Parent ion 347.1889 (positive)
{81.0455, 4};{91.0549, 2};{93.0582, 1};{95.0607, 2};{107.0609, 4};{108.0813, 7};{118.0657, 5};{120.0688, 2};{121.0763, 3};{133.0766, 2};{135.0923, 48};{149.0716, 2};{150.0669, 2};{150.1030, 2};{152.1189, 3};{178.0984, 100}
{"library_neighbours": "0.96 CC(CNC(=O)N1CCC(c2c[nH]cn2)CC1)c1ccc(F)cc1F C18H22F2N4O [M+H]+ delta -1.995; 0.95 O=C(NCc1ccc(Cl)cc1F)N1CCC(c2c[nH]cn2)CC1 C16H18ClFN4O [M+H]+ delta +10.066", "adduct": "[M+H]+", "formula": "C18H23FN4O2", "name": "N-[2-(4-fluorophenyl)-2-methoxyethyl]-4-(1H-imidazol-4-yl)piperidine-1-carboxamide", "smiles": "N1(C(=O)NCC(OC)c2ccc(F)cc2)CCC(c2c[nH]cn2)CC1", "instrument": "Bruker timsTOF Pro 2", "collision_energy": "40 eV", "ccs": "173.8"}
